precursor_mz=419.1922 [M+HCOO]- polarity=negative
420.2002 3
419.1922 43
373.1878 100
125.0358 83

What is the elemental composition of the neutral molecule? C19H26N4O4. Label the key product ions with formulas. 373.1878 C19H25N4O4-, 125.0358 C5H5N2O2-. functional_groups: amide, urea, benzene ring, piperazine. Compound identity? (1-{4-[2-(3,5-dimethylphenoxy)acetyl]piperazine-1-carbonyl}cyclopropyl)urea. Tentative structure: C(=O)(N1CCN(C(=O)COc2cc(C)cc(C)c2)CC1)C1(NC(N)=O)CC1. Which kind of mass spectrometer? Bruker timsTOF Pro 2. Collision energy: 20 eV. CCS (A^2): 200.3.
